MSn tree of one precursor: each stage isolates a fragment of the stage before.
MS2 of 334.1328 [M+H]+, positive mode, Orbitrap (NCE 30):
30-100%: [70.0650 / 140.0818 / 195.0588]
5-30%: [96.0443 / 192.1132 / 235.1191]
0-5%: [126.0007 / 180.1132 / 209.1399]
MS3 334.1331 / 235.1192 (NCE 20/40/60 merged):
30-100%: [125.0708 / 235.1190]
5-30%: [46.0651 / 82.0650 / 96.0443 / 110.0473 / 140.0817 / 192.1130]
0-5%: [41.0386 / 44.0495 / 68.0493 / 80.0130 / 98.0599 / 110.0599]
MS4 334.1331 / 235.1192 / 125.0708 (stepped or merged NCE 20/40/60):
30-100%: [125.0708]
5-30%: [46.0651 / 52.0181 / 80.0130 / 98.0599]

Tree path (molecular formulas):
C15H20N5O2S+, minus C4H5NS gives C11H15N4O2+
FORMULA	C15H19N5O2S
SMILES	CN(C)c1ccc(OC2CCN(C(=O)Nc3cccs3)C2)nn1
